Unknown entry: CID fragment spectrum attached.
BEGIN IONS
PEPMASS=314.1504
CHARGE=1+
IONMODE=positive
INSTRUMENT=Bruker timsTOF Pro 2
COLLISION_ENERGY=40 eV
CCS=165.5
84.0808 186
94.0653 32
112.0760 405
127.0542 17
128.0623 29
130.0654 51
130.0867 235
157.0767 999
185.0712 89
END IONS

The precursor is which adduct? [M+H]+
What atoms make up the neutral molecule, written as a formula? C17H19N3O3
Write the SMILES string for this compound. O=C(O)C1CCN(C(=O)Cc2ccc(-n3cccn3)cc2)CC1
Annotated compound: 1-{2-[4-(1H-pyrazol-1-yl)phenyl]acetyl}piperidine-4-carboxylic acid
